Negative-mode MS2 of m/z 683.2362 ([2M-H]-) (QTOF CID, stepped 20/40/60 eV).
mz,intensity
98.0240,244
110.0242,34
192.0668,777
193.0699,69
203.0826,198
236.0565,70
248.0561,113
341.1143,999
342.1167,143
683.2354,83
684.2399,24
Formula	C18H18N2O5
Fragments	341.1143 C18H17N2O5-, 248.0561 C12H10NO5-, 203.0826 C11H11N2O2-, 192.0668 C10H10NO3-, 98.0240 C4H4NO2-
Smiles	Cc1cc(CNC(=O)C2CC(=O)N(c3ccccc3)C2)oc1C(=O)O
